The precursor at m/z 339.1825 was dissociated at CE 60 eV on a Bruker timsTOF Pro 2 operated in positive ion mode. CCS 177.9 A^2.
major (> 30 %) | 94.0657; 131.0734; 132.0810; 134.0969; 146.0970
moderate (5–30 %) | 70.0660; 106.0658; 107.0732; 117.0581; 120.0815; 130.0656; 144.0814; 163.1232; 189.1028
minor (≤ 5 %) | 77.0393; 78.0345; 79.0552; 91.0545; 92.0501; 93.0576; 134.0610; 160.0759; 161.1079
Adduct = [M+H]+
Formula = C19H22N4O2
Smiles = c1(CNC(=O)N2CCCC2c2cccc(C)n2)ccc(C(N)=O)cc1
